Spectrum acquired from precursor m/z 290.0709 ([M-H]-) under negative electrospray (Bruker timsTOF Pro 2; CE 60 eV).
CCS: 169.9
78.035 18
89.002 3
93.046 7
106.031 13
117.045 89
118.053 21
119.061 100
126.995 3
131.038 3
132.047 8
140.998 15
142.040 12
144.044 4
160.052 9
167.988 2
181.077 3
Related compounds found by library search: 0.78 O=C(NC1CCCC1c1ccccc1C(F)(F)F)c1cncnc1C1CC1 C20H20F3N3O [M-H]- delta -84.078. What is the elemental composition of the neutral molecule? C14H14ClN3O2. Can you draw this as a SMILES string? O=C(Nc1ccc(O)c(Cl)c1)C1CCc2cn[nH]c2C1. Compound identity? N-(3-chloro-4-hydroxyphenyl)-4,5,6,7-tetrahydro-1H-indazole-6-carboxamide.
